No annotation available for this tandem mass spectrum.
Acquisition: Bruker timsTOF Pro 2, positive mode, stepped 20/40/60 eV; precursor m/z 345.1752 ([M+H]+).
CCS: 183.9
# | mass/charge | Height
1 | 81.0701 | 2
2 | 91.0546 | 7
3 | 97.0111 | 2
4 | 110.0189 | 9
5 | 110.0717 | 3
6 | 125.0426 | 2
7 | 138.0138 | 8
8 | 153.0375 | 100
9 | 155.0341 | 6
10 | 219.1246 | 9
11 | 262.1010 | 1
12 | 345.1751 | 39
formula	C18H24N4OS
groups	amide; aniline nitrogen; piperidine; thiophene
smiles	CCc1sc(C(=O)N2CCC(Nc3ccc(C)nn3)CC2)cc1C
